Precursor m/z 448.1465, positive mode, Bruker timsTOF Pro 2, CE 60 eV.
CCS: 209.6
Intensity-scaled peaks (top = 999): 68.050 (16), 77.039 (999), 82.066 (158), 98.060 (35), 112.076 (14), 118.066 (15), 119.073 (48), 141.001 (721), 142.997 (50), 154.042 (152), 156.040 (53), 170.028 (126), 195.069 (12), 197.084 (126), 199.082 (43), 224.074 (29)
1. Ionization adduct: [M+H]+
2. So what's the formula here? C22H26ClN3O3S
3. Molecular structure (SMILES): O=C(C1CCN(S(=O)(=O)c2ccccc2)CC1)N1CCN(c2cccc(Cl)c2)CC1
